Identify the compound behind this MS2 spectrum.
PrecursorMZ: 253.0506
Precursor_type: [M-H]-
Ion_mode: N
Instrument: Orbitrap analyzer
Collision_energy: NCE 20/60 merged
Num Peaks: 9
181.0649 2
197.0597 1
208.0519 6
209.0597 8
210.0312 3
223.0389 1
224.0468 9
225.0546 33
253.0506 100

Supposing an [M-H]- ion, M works out to 253.0506 + 1.0073 = 254.0579 Da.
Within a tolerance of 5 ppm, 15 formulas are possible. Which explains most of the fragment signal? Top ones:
C15H10O4 -0.1 ppm, 100%
C7H11F5O4 +0.5 ppm, 95%
C6H12FN4O4P -0.6 ppm, 100%
C7H12ClFN4O3 -1.3 ppm, 100%
Coverage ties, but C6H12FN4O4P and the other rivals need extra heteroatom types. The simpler C15H10O4 is right (-0.1 ppm; RDBE 11).
Annotated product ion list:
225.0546 C14H9O3-, loss of carbon monoxide (CO)
224.0468 C14H8O3-, loss of CHO
210.0312 C13H6O3-, loss of C2H3O
209.0597 C14H9O2-, loss of CO2
208.0519 C14H8O2-, loss of CHO2
Conclusion: Rubiadin, C15H10O4, Cc1c(O)cc2c(c1O)C(=O)c1ccccc1C2=O.
Predicted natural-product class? Polyketides > Polycyclic aromatic polyketides > Anthraquinones and anthrones
